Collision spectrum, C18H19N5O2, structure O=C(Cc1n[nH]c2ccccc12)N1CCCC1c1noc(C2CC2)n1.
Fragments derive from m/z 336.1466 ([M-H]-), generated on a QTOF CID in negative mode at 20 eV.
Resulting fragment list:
109.041	100	C5H5N2O-
157.041	19	C9H5N2O-
224.082	8
226.099	6	C13H12N3O-
241.111	7
242.093	4
251.095	11
336.147	66	C18H18N5O2-
Collision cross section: 179.8
